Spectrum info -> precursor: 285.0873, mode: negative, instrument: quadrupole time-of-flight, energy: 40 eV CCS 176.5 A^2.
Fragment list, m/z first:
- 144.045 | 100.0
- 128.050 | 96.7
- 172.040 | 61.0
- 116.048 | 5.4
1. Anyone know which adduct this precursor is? [M-H]-
2. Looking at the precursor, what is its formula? C15H13N2O4-
3. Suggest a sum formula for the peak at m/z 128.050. C9H6N-
4. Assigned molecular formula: C15H14N2O4
5. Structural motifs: carboxylic acid, amide, benzene ring, pyridine, morpholine
6. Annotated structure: c1cnc(C(=O)N2CCOCC2C(=O)O)c2ccccc12
7. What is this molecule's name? 4-(isoquinoline-1-carbonyl)morpholine-3-carboxylic acid
